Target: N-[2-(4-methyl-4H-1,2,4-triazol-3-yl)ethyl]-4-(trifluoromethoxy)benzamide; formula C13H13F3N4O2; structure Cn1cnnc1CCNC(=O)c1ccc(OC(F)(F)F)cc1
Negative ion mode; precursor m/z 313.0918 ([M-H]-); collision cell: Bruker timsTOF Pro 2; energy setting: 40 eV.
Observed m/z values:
# Abundant (30-100%)
81.0328 84.9907 [CF3O-] 96.0564 [C4H6N3-]
# Low abundance (0-5%)
204.0275 [C8H5F3NO2-]
